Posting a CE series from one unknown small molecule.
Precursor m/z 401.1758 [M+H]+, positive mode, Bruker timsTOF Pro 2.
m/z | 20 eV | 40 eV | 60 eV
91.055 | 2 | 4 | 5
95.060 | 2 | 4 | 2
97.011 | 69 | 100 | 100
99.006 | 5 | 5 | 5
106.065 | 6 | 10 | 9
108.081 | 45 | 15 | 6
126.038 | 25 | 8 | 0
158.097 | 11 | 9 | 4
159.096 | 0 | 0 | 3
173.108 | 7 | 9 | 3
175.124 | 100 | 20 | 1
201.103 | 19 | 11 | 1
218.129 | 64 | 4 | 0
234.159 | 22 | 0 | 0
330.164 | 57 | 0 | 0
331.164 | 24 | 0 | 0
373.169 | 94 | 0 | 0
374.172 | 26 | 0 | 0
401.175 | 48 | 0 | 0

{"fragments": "158.097 C11H12N+; 126.038 C6H8NS+; 108.081 C7H10N+; 106.065 C7H8N+; 97.011 C5H5S+", "formula": "C19H24N6O2S", "smiles": "n1nncn1C1(C(=O)N2CCC3(CC2)CC3N(Cc2ccsc2)C(C)=O)CC1"}
